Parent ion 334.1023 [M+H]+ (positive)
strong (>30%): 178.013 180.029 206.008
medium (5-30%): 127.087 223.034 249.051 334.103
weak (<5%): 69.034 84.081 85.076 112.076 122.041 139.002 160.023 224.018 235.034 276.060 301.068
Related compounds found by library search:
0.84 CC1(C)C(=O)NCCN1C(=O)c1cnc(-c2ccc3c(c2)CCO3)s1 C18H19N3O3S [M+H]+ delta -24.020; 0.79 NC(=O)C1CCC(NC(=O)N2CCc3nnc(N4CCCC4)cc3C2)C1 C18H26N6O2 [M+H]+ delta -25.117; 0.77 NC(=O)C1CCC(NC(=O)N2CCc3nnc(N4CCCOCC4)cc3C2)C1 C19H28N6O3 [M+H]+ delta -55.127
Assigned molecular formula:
C16H16FN3O2S
Which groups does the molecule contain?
amide, lactam, benzene ring, piperazine, thiazole, aryl fluoride
Structure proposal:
N1(C(=O)c2cnc(-c3ccccc3F)s2)CCNC(=O)C1(C)C
Instrument:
Bruker timsTOF Pro 2
Energy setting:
40 eV
CCS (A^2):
178.7
